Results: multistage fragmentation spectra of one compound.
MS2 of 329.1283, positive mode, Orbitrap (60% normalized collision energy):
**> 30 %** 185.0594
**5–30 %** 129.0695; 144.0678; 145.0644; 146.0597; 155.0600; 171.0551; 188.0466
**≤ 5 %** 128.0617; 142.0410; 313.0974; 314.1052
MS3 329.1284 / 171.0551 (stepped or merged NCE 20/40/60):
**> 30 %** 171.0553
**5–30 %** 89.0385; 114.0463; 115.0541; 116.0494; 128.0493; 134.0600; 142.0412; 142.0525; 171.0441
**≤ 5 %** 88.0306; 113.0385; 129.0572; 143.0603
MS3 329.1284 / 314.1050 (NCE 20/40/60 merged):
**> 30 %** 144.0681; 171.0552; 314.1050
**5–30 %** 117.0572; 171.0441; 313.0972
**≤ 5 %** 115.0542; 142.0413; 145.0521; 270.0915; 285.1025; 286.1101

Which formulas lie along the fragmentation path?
C21H17N2O2+, minus C11H10O gives C10H7N2O+
C21H17N2O2+, minus CH3 gives C20H14N2O2+
{"adduct": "[M+H]+", "formula": "C21H16N2O2", "smiles": "COc1cc2ccccc2cc1C(=O)Nc1cccc2ncccc12", "name": "3-methoxy-N-(5-quinolinyl)-2-naphthamide"}
